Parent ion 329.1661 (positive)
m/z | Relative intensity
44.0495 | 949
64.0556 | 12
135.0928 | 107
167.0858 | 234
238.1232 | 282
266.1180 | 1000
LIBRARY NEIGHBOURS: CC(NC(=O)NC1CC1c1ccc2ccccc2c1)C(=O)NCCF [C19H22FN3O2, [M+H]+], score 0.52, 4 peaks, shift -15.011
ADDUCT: [M+H]+
FORMULA: C19H21FN2O2
SMILES: CC(NC(=O)C(c1ccccc1)c1ccccc1)C(=O)NCCF
INSTRUMENT: Orbitrap ID-X
COLLISION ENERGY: NCE 15
